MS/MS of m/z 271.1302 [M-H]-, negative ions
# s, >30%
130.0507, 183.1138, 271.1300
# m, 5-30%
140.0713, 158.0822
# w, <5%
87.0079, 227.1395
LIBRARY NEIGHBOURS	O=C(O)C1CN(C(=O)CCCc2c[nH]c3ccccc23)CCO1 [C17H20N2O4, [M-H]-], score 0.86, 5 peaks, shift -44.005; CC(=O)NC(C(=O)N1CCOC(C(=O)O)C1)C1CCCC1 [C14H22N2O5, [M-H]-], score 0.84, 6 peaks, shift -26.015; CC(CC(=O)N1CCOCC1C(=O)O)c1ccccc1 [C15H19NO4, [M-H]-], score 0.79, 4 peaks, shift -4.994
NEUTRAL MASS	272.1372
CANDIDATE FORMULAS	C12H20N2O5 (+0.9 ppm), C7H21ClN6O3 (+4.1 ppm), C12H23ClF2O2 (+7.4 ppm); 16 CHNOPSFCl formulas within 10 ppm
FORMULA	C12H20N2O5
FRAGMENTS	183.1138 C9H15N2O2-, 158.0822 C7H12NO3-, 130.0507 C5H8NO3-
SMILES	C(=O)(CNC(=O)C(C)(C)C)N1CCOC(C(=O)O)C1
INSTRUMENT	Bruker timsTOF Pro 2
COLLISION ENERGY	20 eV
CCS	162.8
